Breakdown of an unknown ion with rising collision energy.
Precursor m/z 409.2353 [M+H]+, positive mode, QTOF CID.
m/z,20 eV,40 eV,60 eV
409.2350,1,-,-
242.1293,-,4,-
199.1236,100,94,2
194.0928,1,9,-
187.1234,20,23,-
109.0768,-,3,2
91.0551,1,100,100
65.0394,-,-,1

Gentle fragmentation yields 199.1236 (C13H15N2+) as the main ion, while stronger fragmentation makes 91.0551 (C7H7+) the main ion.
Q: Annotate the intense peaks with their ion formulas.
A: 199.1236 C13H15N2+, 187.1234 C12H15N2+, 91.0551 C7H7+
Q: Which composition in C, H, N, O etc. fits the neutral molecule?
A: C22H28N6O2
Q: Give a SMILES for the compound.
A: Cc1noc(C2CCCN(C(=O)NCc3c(C)nn(Cc4ccccc4)c3C)C2)n1
